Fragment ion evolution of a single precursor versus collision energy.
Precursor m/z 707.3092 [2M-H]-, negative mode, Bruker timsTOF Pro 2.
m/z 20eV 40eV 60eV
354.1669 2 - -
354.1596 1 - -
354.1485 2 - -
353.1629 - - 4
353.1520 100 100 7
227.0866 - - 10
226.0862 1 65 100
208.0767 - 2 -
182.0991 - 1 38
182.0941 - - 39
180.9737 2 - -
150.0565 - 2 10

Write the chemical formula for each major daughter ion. 353.1520 C20H21N2O4-, 182.0991 C13H12N-. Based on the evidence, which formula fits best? C20H22N2O4. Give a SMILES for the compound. CN(c1ccccc1)c1ccccc1C(=O)N1CCOC(CC(=O)O)C1.
